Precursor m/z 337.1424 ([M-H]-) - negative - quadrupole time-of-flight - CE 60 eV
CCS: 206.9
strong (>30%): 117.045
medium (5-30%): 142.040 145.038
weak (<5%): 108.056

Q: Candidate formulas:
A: C19H21F3O2 (+0.9 ppm), C12H21F3N6S (-1.1 ppm), C11H24Cl2N8 (-1.2 ppm), C17H18N6O2 (+1.6 ppm), C12H18F4N6O (+5.5 ppm); 56 CHNOPSFCl formulas within 10 ppm
Q: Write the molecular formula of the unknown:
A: C17H18N6O2
Q: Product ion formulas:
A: 142.040 C8H4N3-, 117.045 C7H5N2-, 108.056 C5H6N3-
Q: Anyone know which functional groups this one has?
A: amide, lactam, benzene ring, pyrazole
Q: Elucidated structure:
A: Cc1cc(N2CCC(NC(=O)c3n[nH]c4ccccc34)C2=O)n(C)n1
